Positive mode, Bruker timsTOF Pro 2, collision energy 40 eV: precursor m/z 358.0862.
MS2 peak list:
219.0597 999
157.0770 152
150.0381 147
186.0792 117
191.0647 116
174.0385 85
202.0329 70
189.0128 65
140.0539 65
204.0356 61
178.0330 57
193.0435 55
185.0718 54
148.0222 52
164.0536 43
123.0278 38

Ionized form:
[M+H]+
So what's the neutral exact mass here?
357.0783
Formula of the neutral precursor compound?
C17H15N3O4S
Calc. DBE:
12
Structural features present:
nitro, benzene ring, thiophene
Name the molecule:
6-(5-methylthiophen-2-yl)-2-[2-(2-nitrophenoxy)ethyl]-2,3-dihydropyridazin-3-one
SMILES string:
Cc1ccc(-c2ccc(=O)n(CCOc3ccccc3[N+](=O)[O-])n2)s1
